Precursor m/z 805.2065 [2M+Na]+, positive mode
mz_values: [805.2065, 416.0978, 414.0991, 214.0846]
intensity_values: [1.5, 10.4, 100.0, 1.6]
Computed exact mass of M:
391.1090
MolecularFormula:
C19H21NO6S
Give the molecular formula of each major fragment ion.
414.0991 C19H21NNaO6S+
What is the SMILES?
c12ccc(S(=O)(=O)CCC(=O)NCc3ccccc3OC)cc1OCCO2
Which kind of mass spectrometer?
Bruker timsTOF Pro 2
Energy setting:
stepped 20/40/60 eV
CCS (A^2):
272.7
